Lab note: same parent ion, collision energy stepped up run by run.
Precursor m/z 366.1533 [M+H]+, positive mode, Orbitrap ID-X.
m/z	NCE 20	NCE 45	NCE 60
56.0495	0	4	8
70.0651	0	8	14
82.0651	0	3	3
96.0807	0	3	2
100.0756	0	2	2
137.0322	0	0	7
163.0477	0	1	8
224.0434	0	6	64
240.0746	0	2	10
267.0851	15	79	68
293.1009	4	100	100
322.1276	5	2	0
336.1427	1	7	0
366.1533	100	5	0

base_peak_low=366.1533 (C17H19F3N5O+); base_peak_high=293.1009 (C14H12F3N4+)
1. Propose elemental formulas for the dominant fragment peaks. 293.1009 C14H12F3N4+; 267.0851 C12H10F3N4+; 224.0434 C10H5F3N3+; 70.0651 C4H8N+
2. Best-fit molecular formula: C17H18F3N5O
3. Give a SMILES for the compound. FC(F)(F)c1cc(N2CCN(C3COC3)CC2)nc(-c2cccnc2)n1
